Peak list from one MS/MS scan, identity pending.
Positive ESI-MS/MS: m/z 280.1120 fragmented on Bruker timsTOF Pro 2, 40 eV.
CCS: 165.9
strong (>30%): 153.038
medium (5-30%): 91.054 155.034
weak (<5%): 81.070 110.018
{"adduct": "[M+H]+", "formula": "C13H17N3O2S", "smiles": "CCc1cc(C(=O)NCCc2nc(C)no2)sc1C"}
